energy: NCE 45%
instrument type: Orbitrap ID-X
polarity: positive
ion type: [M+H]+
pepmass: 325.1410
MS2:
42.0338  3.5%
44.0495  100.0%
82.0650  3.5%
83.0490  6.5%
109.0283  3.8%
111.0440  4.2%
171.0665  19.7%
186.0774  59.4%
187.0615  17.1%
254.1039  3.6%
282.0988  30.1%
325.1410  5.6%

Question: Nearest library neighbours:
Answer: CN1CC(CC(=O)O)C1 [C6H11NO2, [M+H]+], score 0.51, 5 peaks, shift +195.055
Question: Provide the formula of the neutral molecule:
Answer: C16H16N6O2
Question: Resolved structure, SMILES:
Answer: c1cnn(-c2cc(-c3noc(C45CNCC4COC5)n3)ccn2)c1
